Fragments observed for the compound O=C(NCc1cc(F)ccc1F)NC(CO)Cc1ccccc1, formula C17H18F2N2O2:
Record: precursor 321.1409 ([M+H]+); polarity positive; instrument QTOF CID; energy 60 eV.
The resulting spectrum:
77.0390|2% C6H5+;
91.0546|100% C7H7+;
105.0701|6% C8H9+;
115.0547|10% C9H7+;
117.0704|14% C9H9+;
127.0362|13% C7H5F2+
Collision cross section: 170.4
